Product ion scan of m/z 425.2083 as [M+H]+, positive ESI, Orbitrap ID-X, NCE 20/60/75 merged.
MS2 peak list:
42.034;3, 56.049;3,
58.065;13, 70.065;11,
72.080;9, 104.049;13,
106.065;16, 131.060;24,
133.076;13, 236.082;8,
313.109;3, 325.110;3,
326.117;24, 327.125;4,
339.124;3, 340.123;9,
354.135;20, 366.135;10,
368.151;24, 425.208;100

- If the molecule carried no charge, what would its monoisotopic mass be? 424.2012
- What's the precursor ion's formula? C25H25N6O+
- Can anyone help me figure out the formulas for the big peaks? 368.151 C22H18N5O+; 366.135 C22H16N5O+; 354.135 C21H16N5O+; 327.125 C20H15N4O+; 326.117 C20H14N4O+; 72.080 C4H10N+; 70.065 C4H8N+; 58.065 C3H8N+
- m/z 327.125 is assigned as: C20H15N4O+
- Anyone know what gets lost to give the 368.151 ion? C3H7N
- Composition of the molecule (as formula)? C25H24N6O
- Double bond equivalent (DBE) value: 17
- Compound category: Benzimidazoles / Phenylbenzimidazoles
- What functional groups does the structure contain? phenol; tertiary amine; aniline nitrogen; benzene ring; piperazine; imidazole
- Identify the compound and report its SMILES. c12cc(N3CCN(C)CC3)ccc1nc(-c1ccc3nc(-c4ccc(O)cc4)[nH]c3c1)[nH]2
- Identity: Pibenzimol
